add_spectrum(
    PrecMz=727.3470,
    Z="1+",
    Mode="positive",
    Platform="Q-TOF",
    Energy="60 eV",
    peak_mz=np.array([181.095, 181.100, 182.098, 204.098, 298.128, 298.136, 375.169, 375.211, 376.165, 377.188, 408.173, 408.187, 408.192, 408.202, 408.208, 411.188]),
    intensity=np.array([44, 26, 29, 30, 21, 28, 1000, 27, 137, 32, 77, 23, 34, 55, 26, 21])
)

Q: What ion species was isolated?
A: [2M+Na]+
Q: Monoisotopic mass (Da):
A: 352.1787
Q: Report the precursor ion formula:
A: C42H48N4NaO6+
Q: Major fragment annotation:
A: 181.095 C7H14N2NaO2+
Q: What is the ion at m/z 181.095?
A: C7H14N2NaO2+
Q: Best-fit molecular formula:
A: C21H24N2O3
Q: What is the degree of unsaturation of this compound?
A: 11
Q: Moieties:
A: amide, benzene ring, piperazine
Q: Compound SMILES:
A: O=C(Cc1ccc2ccccc2c1)N1CCN(C(=O)C2CCCO2)CC1
